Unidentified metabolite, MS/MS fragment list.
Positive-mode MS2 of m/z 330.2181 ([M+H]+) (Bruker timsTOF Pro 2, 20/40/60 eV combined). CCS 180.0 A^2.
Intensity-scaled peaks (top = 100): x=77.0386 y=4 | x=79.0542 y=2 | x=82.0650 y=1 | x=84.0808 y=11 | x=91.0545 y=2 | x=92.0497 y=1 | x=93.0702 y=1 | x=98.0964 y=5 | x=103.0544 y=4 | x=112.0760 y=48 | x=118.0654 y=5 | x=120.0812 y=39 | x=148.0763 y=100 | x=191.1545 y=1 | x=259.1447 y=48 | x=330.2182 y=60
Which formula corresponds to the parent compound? C19H27N3O2
Structure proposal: CN1C(=O)CCCC1C(=O)N(CCN1CCCC1)c1ccccc1
